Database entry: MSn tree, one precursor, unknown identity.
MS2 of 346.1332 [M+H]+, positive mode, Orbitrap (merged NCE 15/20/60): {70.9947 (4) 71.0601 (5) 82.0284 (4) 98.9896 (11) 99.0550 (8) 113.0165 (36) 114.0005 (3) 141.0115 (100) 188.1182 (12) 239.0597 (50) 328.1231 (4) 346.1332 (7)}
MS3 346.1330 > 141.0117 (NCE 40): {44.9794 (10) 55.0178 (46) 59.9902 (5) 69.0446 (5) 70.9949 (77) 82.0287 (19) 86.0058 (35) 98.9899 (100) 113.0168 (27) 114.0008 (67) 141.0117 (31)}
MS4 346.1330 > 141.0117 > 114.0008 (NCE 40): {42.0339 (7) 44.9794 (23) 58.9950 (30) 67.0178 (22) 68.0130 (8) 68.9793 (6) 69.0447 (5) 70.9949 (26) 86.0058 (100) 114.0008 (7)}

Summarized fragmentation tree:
C16H20N5O2S+ -(C11H15N3O)-> C5H5N2OS+ -(CHN)-> C4H4NOS+
Give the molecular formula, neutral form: C16H19N5O2S. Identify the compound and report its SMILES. CC(CC(=O)Nc1ccccc1C)=NNC(=O)Cc1csc(N)n1. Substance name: (3E)-3-{2-[(2-amino-1,3-thiazol-4-yl)acetyl]hydrazinylidene}-N-(2-methylphenyl)butanamide.
